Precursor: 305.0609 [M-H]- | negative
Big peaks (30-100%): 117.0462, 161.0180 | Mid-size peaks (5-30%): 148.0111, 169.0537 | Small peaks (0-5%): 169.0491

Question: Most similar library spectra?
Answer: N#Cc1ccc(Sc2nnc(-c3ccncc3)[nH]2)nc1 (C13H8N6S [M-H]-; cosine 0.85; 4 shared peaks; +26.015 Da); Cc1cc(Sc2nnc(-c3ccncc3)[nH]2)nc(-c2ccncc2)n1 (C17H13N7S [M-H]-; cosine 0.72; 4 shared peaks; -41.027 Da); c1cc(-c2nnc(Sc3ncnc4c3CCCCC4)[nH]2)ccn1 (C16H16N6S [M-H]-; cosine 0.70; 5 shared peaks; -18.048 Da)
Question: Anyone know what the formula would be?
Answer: C15H10N6S
Question: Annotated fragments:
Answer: 161.0180 C8H5N2S-
Question: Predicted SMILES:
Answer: n1ccc(-c2nnc(Sc3cnc4ccccc4n3)[nH]2)cc1
Question: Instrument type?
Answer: Bruker timsTOF Pro 2
Question: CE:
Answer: 60 eV
Question: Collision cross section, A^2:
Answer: 172.4
